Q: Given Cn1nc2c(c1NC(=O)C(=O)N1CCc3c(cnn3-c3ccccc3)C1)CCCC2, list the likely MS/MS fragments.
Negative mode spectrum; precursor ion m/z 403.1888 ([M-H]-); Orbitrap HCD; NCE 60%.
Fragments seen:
105.0453=62 <C6H5N2-> / 117.0453=5 <C7H5N2-> / 122.0718=6 <C6H8N3-> / 135.0797=46 <C7H9N3-> / 142.0658=8 <C10H8N-> / 150.1031=100 <C8H12N3-> / 155.0609=7 <C10H7N2-> / 171.0923=11 <C11H11N2->
